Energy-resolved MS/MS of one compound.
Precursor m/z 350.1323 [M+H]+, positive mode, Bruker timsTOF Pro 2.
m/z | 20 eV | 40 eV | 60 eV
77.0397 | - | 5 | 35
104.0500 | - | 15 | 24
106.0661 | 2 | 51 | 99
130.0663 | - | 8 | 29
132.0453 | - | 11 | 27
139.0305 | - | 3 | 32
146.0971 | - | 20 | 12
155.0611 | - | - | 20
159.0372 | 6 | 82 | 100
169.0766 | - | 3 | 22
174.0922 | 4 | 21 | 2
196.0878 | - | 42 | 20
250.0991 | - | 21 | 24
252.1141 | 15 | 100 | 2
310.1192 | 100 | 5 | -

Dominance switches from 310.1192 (C17H16N3O3+) to 159.0372 (C6H5F2N2O+) across the collision energy range.
FRAGMENTS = 310.1192 C17H16N3O3+, 169.0766 C8H10FN2O+, 159.0372 C6H5F2N2O+, 155.0611 C7H8FN2O+, 139.0305 C6H4FN2O+, 104.0500 C7H6N+
FORMULA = C17H17F2N3O3
SMILES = c1(C(=O)OCC2CC(=O)N(c3ccccc3)C2)cnn(C)c1C(F)F
NAME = (5-oxo-1-phenylpyrrolidin-3-yl)methyl 5-(difluoromethyl)-1-methyl-1H-pyrazole-4-carboxylate
